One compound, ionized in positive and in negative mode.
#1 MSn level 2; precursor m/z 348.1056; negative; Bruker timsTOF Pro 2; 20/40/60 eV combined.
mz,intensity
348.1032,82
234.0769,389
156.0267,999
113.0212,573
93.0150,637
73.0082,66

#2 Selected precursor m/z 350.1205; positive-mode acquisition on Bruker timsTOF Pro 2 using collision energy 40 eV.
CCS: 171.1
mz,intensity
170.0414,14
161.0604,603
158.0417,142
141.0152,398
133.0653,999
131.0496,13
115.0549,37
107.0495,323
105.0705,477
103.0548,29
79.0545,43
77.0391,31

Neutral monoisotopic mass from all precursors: 349.1129 from 348.1056 as [M-H]-; 349.1132 from 350.1205 as [M+H]+.
Q: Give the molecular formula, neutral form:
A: C18H17F2NO4
Q: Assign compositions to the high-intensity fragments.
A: from the [M-H]- precursor, 234.0769 C12H12NO4-, 156.0267 C7H4F2NO-, 113.0212 C6H3F2-, 93.0150 C6H2F-, 73.0082 C6H-
Q: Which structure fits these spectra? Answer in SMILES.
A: COC(=O)C(CNC(=O)c1c(F)cccc1F)Cc1ccc(O)cc1
